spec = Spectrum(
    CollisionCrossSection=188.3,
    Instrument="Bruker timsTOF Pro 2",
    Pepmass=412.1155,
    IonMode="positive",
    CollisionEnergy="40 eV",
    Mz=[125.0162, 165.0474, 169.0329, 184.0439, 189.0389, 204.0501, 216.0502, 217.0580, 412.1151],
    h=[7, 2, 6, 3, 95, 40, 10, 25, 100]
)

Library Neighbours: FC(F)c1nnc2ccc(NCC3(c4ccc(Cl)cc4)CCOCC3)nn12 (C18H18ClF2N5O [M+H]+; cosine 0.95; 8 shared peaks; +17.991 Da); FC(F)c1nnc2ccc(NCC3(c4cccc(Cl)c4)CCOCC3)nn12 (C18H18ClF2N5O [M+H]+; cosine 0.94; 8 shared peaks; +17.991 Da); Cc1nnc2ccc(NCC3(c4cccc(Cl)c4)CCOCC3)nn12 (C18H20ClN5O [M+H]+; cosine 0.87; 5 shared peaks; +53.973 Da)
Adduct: [M+H]+
Candidate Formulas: C18H17ClF3N5O (+2.1 ppm), C20H26ClNO2S2 (-2.7 ppm), C21H13F4N5 (-6.0 ppm), C12H16F3N7O6 (-7.8 ppm); 196 CHNOPSFCl formulas within 10 ppm
Formula: C18H17ClF3N5O
Fragments: 189.0389 C6H4F3N4+
Smiles: FC(F)(F)c1nnc2ccc(NCC3(c4cccc(Cl)c4)CCOCC3)nn12
